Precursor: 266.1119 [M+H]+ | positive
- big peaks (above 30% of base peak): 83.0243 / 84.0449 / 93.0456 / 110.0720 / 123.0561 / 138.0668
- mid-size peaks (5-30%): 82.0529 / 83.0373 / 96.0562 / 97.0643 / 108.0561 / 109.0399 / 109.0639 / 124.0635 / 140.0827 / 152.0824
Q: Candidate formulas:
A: C10H14F3N3O2 (+3.1 ppm), C8H11N9O2 (+4.0 ppm), C12H15N3O4 (-6.2 ppm); 14 CHNOPSFCl formulas within 10 ppm
Q: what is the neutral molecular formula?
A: C10H14F3N3O2
Q: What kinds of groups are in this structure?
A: alcohol; methoxy; pyrimidine; trifluoromethyl
Q: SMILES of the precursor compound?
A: COc1cc(C)nc(NCCC(O)C(F)(F)F)n1
Q: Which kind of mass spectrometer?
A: Bruker timsTOF Pro 2
Q: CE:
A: 60 eV
